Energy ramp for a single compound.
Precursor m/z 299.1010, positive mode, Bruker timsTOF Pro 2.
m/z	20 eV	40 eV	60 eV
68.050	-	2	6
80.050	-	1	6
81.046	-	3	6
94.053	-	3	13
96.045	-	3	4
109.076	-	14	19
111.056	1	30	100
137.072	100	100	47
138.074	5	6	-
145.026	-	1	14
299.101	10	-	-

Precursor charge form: [M+H]+. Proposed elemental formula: C14H13F3N2O2. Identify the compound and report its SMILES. Cc1cnn(CCOc2ccc(C(F)(F)F)cc2)c(=O)c1.
